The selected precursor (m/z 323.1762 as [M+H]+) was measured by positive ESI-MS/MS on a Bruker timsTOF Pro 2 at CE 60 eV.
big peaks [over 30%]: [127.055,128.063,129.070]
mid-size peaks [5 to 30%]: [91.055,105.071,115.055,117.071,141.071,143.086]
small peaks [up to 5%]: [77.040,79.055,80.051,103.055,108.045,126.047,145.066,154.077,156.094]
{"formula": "C20H22N2O2", "fragments": "141.071 C11H9+; 129.070 C10H9+; 128.063 C10H8+; 127.055 C10H7+; 117.071 C9H9+; 115.055 C9H7+; 105.071 C8H9+; 91.055 C7H7+", "groups": "amide, benzene ring", "smiles": "C12CCC(Cc3ccccc3C1)C2NC(=O)c1ocnc1C1CC1", "name": "4-cyclopropyl-N-{tricyclo[8.2.1.0,3,8]trideca-3,5,7-trien-13-yl}-1,3-oxazole-5-carboxamide"}
